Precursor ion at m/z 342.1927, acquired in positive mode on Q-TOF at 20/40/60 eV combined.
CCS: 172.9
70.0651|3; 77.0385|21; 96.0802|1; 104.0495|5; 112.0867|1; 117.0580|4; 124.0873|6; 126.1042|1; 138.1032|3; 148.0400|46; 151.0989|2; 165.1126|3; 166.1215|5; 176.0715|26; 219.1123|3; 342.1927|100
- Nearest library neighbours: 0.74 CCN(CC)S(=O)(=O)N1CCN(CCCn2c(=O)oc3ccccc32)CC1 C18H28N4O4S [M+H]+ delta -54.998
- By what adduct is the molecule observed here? [M+H]+
- Chemical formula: C18H23N5O2
- Which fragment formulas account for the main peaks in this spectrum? 176.0715 C10H10NO2+; 148.0400 C8H6NO2+; 124.0873 C6H10N3+; 104.0495 C7H6N+; 77.0385 C6H5+
- Assigned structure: CC(C)c1nnc2n1CCN(CCCn1c(=O)oc3ccccc31)C2
